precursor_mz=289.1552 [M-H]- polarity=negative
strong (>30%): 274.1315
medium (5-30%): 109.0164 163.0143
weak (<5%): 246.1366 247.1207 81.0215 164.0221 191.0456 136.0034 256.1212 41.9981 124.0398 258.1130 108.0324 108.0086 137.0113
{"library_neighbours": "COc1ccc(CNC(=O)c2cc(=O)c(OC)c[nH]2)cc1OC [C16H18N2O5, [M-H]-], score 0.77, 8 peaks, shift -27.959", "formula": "C16H22N2O3", "rdbe": "7", "smiles": "COc1c[nH]c(C(=O)NC2CC2C2CCCCC2)cc1=O", "instrument": "Orbitrap ID-X", "collision_energy": "45% (normalized)"}
